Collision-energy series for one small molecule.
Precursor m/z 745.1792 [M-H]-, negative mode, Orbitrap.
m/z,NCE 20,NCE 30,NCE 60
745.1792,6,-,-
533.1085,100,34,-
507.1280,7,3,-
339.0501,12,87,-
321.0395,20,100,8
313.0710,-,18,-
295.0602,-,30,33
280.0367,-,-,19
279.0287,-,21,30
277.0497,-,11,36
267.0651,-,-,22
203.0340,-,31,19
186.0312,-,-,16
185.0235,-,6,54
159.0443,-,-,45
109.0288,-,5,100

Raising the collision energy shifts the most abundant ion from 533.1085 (C28H21O11-) to 109.0288 (C6H5O2-).
fragments: 533.1085 C28H21O11-; 339.0501 C18H11O7-; 321.0395 C18H9O6-; 313.0710 C17H13O6-; 295.0602 C17H11O5-; 280.0367 C16H8O5-; 279.0287 C16H7O5-; 277.0497 C17H9O4-
formula: C38H34O16
class: Phenylpropanoids and polyketides / 2-arylbenzofuran flavonoids
name: Dimethyl lithospermate B
smiles: COC(=O)C(Cc1ccc(O)c(O)c1)OC(=O)C=Cc1ccc(O)c2c1C(C(=O)OC(Cc1ccc(O)c(O)c1)C(=O)OC)C(c1ccc(O)c(O)c1)O2
